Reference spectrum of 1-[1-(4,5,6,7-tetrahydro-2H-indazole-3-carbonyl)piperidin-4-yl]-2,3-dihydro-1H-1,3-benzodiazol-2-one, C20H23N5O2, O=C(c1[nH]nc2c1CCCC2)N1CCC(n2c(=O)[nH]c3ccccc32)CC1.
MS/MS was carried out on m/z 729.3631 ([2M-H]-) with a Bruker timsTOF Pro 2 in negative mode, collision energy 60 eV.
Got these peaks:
133.0411 <12> "C7H5N2O-", 216.1143 <11> "C12H14N3O-", 364.1780 <100> "C20H22N5O2-"
CCS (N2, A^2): 277.4
